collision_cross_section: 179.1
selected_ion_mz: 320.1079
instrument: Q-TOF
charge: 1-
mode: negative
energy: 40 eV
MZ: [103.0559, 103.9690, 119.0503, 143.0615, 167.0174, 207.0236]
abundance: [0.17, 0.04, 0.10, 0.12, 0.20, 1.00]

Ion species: [M-H]-
Molecular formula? C15H19N3O3S
Write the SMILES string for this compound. C=Cc1ccc(S(=O)(=O)Nc2nnc(CCC(C)C)o2)cc1
Putative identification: 4-ethenyl-N-[5-(3-methylbutyl)-1,3,4-oxadiazol-2-yl]benzene-1-sulfonamide
